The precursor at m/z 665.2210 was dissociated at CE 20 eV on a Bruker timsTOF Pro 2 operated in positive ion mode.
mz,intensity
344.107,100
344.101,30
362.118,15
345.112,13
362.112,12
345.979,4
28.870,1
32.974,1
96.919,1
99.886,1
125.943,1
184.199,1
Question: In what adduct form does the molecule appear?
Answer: [2M+Na]+
Question: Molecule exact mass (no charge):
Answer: 321.1147
Question: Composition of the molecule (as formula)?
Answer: C15H19N3O3S
